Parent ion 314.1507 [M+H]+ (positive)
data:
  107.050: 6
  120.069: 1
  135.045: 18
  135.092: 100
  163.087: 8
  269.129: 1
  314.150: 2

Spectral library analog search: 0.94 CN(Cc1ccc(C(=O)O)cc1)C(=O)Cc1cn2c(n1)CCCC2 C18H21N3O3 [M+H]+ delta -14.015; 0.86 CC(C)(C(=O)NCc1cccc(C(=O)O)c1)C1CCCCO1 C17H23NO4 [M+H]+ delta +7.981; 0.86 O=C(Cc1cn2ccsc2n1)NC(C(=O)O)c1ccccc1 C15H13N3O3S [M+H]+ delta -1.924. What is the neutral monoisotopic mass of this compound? 313.1426. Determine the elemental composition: C17H19N3O3. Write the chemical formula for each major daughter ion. 163.087 C9H11N2O+, 135.092 C8H11N2+, 135.045 C8H7O2+, 107.050 C7H7O+. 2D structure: O=C(Cc1cn2c(n1)CCCC2)NCc1ccc(C(=O)O)cc1. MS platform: Bruker timsTOF Pro 2. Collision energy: 40 eV. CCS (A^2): 182.9.
